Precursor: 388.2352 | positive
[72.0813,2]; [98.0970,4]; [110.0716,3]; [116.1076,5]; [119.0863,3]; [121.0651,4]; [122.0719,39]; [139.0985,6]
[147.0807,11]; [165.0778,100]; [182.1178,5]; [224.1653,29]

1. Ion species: [M+H]+
2. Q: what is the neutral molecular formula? C20H29N5O3
3. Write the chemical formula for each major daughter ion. 224.1653 C13H22NO2+; 165.0778 C7H9N4O+; 147.0807 C10H11O+; 139.0985 C6H11N4+; 122.0719 C6H8N3+
4. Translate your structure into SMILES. Cc1cccc(OCC(O)CN(C(=O)NCc2nnc3n2CCC3)C(C)C)c1
5. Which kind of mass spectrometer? Bruker timsTOF Pro 2
6. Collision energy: 40 eV
7. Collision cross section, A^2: 194.8
